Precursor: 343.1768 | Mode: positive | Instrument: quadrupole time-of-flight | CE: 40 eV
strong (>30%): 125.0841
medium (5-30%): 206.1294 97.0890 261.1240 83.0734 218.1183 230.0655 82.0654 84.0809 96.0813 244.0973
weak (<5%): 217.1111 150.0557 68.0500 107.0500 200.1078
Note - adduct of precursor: [M+H]+. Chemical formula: C18H22N4O3. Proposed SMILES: C1CC(Cn2cc(C)cn2)N(C(=O)COc2ccc(C(N)=O)cc2)C1.
